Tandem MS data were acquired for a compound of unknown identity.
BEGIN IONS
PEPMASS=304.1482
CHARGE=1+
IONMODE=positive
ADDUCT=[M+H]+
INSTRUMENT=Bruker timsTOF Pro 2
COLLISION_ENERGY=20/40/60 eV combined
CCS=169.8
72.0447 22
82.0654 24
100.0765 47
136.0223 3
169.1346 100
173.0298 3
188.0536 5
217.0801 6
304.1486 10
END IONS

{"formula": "C16H21N3OS", "groups": "amide, tertiary amine, benzene ring, pyrrolidine, thiazole", "smiles": "CN(C)C(=O)CCN1CCCC1c1nc2ccccc2s1"}
